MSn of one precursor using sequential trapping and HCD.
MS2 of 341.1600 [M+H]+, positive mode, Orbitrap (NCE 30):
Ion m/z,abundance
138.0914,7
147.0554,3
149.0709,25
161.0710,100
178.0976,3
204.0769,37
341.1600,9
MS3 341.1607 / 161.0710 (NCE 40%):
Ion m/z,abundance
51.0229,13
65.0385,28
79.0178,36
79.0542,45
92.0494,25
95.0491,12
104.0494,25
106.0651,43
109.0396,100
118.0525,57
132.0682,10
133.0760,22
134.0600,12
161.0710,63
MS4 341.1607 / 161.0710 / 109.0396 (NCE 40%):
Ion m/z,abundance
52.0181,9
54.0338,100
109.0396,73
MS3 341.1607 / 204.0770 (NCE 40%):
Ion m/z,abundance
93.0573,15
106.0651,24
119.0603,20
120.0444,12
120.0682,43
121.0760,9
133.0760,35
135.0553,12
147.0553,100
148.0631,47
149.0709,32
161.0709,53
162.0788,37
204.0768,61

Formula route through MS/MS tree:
C18H21N4O3+, minus C9H12N2O2 gives C9H9N2O+, minus C4H4 gives C5H5N2O+
C18H21N4O3+, minus C8H11NO gives C10H10N3O2+
Formula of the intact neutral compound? C18H20N4O3. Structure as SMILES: CCOc1ccccc1NC(=O)NCc1ccc(-c2ccnn2C)o1.
